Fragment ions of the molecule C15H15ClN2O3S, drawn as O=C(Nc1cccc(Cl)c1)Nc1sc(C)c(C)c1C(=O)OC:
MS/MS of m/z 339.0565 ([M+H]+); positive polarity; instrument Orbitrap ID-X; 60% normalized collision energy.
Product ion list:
65.038:4;82.065:3;86.096:4;92.049:6 C6H6N+;93.057:5 C6H7N+;99.026:11;126.037:42 C6H8NS+;127.021:19 C6H7OS+;127.045:5 C6H9NS+;154.032:100 C7H8NOS+;180.011:22 C8H6NO2S+;186.058:3 C8H12NO2S+
